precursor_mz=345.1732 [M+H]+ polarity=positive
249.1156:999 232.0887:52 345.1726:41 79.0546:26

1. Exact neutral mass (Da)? 344.1649
2. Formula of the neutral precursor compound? C18H21FN4O2
3. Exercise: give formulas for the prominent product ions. 249.1156 C12H14FN4O+; 232.0887 C12H11FN3O+
4. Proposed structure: CC(C)c1nc(C(=O)NC2C=CC(CO)C2)nn1-c1cccc(F)c1
5. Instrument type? Bruker timsTOF Pro 2
6. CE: 20 eV
7. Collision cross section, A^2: 186.9
